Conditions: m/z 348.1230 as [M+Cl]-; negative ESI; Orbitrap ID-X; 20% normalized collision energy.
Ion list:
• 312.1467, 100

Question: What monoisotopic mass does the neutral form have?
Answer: 313.1539
Question: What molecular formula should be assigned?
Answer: C16H19N5O2
Question: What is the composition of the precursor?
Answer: C16H19ClN5O2-
Question: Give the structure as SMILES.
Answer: CNC(=O)C1CCCCN1C(=O)c1cccc(-c2ncn[nH]2)c1
